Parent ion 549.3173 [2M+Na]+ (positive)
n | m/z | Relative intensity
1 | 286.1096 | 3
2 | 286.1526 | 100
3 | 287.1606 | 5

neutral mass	263.1634
formula	C14H21N3O2
instrument	Bruker timsTOF Pro 2
collision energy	60 eV
ccs	244.4
